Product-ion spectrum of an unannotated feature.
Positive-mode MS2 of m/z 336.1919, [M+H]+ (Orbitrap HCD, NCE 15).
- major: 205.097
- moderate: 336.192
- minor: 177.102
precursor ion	C17H26N3O4+
formula	C17H25N3O4
rdbe	7
smiles	CC(C)CC(NC(=O)Cn1nc2c(cc1=O)CCCCC2)C(=O)O
